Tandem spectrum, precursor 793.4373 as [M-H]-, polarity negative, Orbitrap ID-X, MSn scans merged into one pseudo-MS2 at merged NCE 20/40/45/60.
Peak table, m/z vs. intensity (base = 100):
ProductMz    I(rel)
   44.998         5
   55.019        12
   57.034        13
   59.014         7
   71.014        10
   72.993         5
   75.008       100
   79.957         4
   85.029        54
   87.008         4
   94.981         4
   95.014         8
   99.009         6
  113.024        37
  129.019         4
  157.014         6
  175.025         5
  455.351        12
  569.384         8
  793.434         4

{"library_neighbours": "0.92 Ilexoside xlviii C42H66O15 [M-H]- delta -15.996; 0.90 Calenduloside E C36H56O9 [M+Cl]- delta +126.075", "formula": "C42H66O14", "fragments": "455.351 C30H47O3-; 113.024 C5H5O3-; 85.029 C4H5O2-; 75.008 C2H3O3-; 57.034 C3H5O-", "diagnostic_ions": "113.024 = hexuronic-acid or hexose ring fragment; 59.014 = acetate or sugar cross-ring ion", "class": "Lipids and lipid-like molecules > Prenol lipids > Terpene glycosides", "np_class": "Terpenoids / Triterpenoids / Oleanane triterpenoids", "groups": "carboxylic acid, ester, alcohol, glycoside", "name": "Wedelin", "smiles": "CC1(C)CCC2(C(=O)OC3OC(CO)C(O)C(O)C3O)CCC3(C)C(=CCC4C5(C)CCC(OC6OC(C(=O)O)C(O)C(O)C6O)C(C)(C)C5CCC43C)C2C1", "reported_from": "Panax japonicus, Chenopodium quinoa, Panax stipuleanatus and 3 more"}
